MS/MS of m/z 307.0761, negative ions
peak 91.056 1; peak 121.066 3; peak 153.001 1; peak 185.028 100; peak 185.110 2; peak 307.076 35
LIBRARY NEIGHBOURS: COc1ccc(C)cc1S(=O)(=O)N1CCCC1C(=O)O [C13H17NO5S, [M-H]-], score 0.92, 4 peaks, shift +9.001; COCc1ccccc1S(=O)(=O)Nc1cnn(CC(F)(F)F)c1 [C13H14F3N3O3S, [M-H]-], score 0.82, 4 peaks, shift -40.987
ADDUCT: [M-H]-
FORMULA: C14H16N2O4S
FRAGMENTS: 185.028 C8H9O3S-
SMILES: COCc1ccccc1S(=O)(=O)Nc1nocc1C1CC1
INSTRUMENT: Bruker timsTOF Pro 2
COLLISION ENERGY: 20 eV
CCS: 168.2
